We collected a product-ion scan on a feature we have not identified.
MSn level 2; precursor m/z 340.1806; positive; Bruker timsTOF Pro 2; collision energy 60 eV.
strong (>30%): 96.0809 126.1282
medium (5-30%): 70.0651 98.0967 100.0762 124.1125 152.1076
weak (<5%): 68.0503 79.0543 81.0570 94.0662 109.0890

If [M+H]+ is correct, the neutral compound is 340.1806 - 1.0073 = 339.1733 Da.
Formula: C15H25N5O2S, +1.3 ppm, RDBE 6 (one of 31 candidates at 10 ppm).
Main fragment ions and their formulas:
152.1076 C9H14NO+, loss of C6H12N4OS
126.1282 C8H16N+, loss of C7H10N4O2S
124.1125 C8H14N+, loss of C7H12N4O2S
100.0762 C5H10NO+, loss of C10H16N4OS; methylene-morpholinium
98.0967 C6H12N+, loss of C9H14N4O2S
96.0809 C6H10N+, loss of C9H16N4O2S
70.0651 C4H8N+, loss of C11H18N4O2S
Bond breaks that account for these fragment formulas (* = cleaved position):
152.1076 *CCC1CCN(CC(*)=O)CC1
126.1282 *CCC1CCN(C*)CC1
124.1125 *CCC1CCN(C*)CC1
100.0762 *CN1CCOCC1
The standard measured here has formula C15H25N5O2S and structure N1(CC(=O)Nc2nncs2)CCC(CCN2CCOCC2)CC1.
